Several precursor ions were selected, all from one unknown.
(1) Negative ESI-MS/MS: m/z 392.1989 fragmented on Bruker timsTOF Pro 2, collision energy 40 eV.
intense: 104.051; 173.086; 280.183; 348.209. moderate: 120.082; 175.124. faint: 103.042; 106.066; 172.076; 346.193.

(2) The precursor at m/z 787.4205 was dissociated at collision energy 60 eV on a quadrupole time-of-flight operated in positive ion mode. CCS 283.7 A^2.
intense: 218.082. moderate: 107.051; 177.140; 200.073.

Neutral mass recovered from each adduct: 393.2062 from 392.1989 as [M-H]-, 393.2066 from 787.4205 as [2M+H]+.
- Predicted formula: C23H27N3O3
- Identify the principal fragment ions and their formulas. from the [2M+H]+ precursor, 218.082 C12H12NO3+, 177.140 C11H17N2+
- Please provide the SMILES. C1CC1(C(=O)O)C(=O)Nc1ccc(CN2CCN(c3cccc(C)c3)CC2)cc1
